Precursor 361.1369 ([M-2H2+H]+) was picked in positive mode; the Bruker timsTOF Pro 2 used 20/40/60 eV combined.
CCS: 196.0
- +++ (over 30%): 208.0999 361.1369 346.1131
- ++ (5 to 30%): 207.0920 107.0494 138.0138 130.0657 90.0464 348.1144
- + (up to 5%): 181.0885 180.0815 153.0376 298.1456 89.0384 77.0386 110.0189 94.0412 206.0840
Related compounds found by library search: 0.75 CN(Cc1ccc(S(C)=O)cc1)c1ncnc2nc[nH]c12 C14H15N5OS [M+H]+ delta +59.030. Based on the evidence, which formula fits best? C22H24N2OS. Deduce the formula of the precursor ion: C22H21N2OS+. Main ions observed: 208.0999 C14H12N2+; 207.0920 C14H11N2+; 138.0138 C7H6OS+. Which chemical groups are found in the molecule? tertiary amine, benzene ring, indole. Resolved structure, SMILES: Cc1[nH]c2ccccc2c1C1=CCN(Cc2ccc(S(C)=O)cc2)CC1.
